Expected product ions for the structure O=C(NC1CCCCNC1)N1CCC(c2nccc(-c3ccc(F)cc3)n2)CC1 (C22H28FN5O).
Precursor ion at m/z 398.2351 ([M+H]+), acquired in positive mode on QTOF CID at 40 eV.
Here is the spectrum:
98.0966:35[C6H12N+] 141.1027:61[C7H13N2O+] 215.0990:3[C13H12FN2+] 241.1141:32[C15H14FN2+] 256.1248:13[C15H15FN3+] 258.1408:100[C15H17FN3+] 284.1198:3[C16H15FN3O+]
